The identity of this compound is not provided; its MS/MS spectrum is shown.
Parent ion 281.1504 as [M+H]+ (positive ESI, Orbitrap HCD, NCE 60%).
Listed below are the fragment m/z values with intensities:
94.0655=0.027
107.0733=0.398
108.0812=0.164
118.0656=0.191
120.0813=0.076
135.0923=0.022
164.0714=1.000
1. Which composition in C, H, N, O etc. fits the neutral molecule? C14H20N2O4
2. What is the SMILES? Cc1cc(CC(NC(=O)OC(C)(C)C)C(=O)O)ccn1
3. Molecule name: (S)-2-((tert-Butoxycarbonyl)amino)-3-(2-methylpyridin-4-yl)propanoic acid
